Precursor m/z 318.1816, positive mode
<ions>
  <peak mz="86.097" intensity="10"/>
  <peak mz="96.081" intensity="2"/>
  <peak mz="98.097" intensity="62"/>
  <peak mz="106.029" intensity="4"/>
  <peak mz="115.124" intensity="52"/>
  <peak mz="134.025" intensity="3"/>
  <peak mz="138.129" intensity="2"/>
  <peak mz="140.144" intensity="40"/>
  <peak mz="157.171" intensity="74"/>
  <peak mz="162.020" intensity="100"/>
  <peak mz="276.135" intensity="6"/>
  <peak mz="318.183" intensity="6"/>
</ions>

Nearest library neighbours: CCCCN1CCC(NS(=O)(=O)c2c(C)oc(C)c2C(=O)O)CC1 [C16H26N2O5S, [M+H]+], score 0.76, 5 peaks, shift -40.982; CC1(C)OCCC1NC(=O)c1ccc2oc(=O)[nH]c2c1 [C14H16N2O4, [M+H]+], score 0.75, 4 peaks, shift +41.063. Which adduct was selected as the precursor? [M+H]+. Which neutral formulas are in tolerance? C8H25FN7O3P (+0.9 ppm), C17H23N3O3 (+1.2 ppm), C16H28ClNO3 (-4.6 ppm), C15H22F3N3O (+8.9 ppm); 22 CHNOPSFCl formulas within 10 ppm. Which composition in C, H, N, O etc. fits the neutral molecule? C17H23N3O3. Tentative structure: CC(C)N1CCCC(CNC(=O)c2cccc3oc(=O)[nH]c23)C1. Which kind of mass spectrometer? Bruker timsTOF Pro 2. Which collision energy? 40 eV. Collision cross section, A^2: 182.9.
